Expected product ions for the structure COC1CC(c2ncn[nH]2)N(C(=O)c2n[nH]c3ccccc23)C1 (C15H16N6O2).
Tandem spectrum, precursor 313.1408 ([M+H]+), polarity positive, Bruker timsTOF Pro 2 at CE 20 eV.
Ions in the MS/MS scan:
313.141 = 1.00 = C15H17N6O2+, 169.109 = 0.61 = C7H13N4O+, 218.093 = 0.56 = C11H12N3O2+, 145.040 = 0.40 = C8H5N2O+, 186.067 = 0.16 = C10H8N3O+, 137.083 = 0.15 = C6H9N4+, 120.056 = 0.11 = C6H6N3+, 244.109 = 0.07 = C13H14N3O2+
